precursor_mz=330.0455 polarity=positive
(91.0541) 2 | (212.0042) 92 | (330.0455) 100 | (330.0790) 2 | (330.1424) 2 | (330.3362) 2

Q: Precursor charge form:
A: [M+H]+
Q: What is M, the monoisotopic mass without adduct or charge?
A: 329.0390
Q: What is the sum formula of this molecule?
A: C16H12ClN3OS
Q: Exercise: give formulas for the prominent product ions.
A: 212.0042 C8H7ClN3S+
Q: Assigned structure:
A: O=C(Cc1ccccc1)Nc1nnc(-c2ccccc2Cl)s1
Q: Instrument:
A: Orbitrap ID-X
Q: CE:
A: NCE 20%
